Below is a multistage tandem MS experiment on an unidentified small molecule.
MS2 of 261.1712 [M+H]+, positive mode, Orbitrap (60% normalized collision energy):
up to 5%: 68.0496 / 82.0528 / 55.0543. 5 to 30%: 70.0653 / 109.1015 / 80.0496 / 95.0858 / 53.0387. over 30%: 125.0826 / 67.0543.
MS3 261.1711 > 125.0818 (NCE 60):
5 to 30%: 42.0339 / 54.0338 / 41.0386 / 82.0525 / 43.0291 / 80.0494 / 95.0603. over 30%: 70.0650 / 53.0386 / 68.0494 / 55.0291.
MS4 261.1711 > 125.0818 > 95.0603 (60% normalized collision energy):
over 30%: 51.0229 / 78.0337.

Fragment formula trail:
C14H21N4O+ -(C9H12O)-> C5H9N4+ -(H2N2)-> C5H7N2+
Formula: C14H20N4O
Smiles: C1C2CCC1C(CC(=O)N1CCCc3n[nH]nc31)C2
